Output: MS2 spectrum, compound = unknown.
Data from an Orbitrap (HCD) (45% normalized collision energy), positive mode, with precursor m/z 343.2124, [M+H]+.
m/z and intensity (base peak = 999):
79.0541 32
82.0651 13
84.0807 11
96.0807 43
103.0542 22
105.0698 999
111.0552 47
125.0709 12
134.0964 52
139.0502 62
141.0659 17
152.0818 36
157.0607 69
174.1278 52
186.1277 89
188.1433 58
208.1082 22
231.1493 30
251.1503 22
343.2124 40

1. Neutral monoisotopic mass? 342.2056
2. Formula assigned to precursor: C19H27N4O2+
3. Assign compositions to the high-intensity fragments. 188.1433 C13H18N+; 186.1277 C13H16N+; 174.1278 C12H16N+; 139.0502 C6H7N2O2+; 134.0964 C9H12N+; 111.0552 C5H7N2O+; 105.0698 C8H9+; 96.0807 C6H10N+
4. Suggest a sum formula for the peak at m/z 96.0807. C6H10N+
5. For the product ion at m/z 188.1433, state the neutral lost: C6H9N3O2
6. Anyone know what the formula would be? C19H26N4O2
7. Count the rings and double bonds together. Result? 9
8. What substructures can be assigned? amide; lactam; tertiary amine; benzene ring; pyrrolidine
9. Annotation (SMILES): CN1N=C(C(=O)NCC2CCN(CCc3ccccc3)C2)CCC1=O
